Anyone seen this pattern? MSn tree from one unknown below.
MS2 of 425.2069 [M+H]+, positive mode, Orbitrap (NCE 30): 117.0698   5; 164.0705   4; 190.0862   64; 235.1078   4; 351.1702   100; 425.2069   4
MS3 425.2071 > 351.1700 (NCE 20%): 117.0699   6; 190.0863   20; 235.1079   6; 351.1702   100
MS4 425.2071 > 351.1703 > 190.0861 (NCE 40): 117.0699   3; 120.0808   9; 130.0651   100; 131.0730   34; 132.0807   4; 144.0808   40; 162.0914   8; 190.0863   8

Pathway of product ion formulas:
C24H29N2O5+ -(C3H6O2)-> C21H23N2O3+ -(C10H11NO)-> C11H12NO2+
Provide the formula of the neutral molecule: C24H28N2O5. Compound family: Amino acids, peptides, and analogues. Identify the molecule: benazepril. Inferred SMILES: C(=O)(OCC)C(CCc1ccccc1)NC1CCc2ccccc2N(CC(=O)O)C1=O.
